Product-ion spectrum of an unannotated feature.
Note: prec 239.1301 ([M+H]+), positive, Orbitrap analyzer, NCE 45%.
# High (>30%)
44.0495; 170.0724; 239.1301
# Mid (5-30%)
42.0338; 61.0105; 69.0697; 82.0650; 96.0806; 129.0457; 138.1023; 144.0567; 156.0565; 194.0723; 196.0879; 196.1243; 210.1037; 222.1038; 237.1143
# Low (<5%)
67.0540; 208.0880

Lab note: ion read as [M+H]+, so M = 239.1301 - 1.0073 = 238.1228 Da.
We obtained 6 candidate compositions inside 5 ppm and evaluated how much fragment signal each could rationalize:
C11H15FN4O -0.7 ppm, 98%
C11H23FS2 +1.3 ppm, 7%
C13H19ClN2 -3.6 ppm, 43%
C14H14N4 +4.1 ppm, 44%
m/z 170.0724 -> C7H9FN3O+ (from C11H15FN4O); no match within C14H14N4.
Top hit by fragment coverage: C11H15FN4O [-0.7 ppm, RDBE 6]
Assigned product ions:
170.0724 C7H9FN3O+, loss of C4H7N
156.0565 C6H7FN3O+, loss of C5H9N
96.0806 C6H10N+, loss of C5H6FN3O
44.0495 C2H6N+, loss of C9H10FN3O
42.0338 C2H4N+, loss of C9H12FN3O
Fragment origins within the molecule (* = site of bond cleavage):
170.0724 *CN(C*)c1nc(C)c(F)c(=O)[nH]1
96.0806 *CC1CNCC1C*
Everything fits Cc1nc(N2CC3CNCC3C2)[nH]c(=O)c1F, a C11H15FN4O molecule.
